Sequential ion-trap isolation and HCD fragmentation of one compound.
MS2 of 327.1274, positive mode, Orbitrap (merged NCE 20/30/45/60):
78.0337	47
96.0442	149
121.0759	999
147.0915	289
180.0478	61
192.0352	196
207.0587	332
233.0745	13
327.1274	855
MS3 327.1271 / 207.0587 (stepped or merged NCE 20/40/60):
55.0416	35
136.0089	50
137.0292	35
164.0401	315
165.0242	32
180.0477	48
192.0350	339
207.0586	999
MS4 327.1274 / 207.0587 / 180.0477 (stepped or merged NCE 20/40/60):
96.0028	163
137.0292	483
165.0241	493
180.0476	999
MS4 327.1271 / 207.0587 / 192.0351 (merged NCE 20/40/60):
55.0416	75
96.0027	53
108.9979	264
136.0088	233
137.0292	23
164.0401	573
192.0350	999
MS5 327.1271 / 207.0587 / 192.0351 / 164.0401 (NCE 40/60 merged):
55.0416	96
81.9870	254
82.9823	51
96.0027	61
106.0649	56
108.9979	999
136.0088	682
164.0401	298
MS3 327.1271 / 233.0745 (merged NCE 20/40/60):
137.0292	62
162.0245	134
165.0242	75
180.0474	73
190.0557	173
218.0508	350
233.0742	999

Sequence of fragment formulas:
C17H19N4OS+, minus C7H8N2 gives C10H11N2OS+, minus CHN gives C9H10NOS+
C17H19N4OS+, minus C7H8N2 gives C10H11N2OS+, minus CH3 gives C9H8N2OS+, minus CO gives C8H8N2S+
C17H19N4OS+, minus C5H6N2 gives C12H13N2OS+
Give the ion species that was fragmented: [M+H]+. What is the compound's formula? C17H18N4OS. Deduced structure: COc1ccc2sc(N3CCN(c4ccccn4)CC3)nc2c1.
